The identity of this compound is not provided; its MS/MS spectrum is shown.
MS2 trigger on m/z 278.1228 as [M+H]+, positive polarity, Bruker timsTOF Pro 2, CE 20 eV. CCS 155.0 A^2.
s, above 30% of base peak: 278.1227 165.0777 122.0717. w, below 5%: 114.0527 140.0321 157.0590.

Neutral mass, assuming [M+H]+: 278.1228 - 1.0073 = 277.1155 Da.
Mass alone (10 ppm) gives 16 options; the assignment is C10H14F3N5O, error +1.7 ppm, RDBE 5.
Top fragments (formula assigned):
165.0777 C7H9N4O+, loss of C3H6F3N
140.0321 C4H5F3NO+, loss of C6H10N4
122.0717 C6H8N3+, loss of C4H7F3N2O
114.0527 C3H7F3N+, loss of C7H8N4O
Q: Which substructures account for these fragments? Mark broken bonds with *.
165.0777 *C(=O)NC1CCCn2ncnc21
140.0321 *C(=O)N(C)CC(F)(F)F
122.0717 *C1CCCn2ncnc21
114.0527 *N(C)CC(F)(F)F
We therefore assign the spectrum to CN(CC(F)(F)F)C(=O)NC1CCCn2ncnc21, a compound of formula C10H14F3N5O.
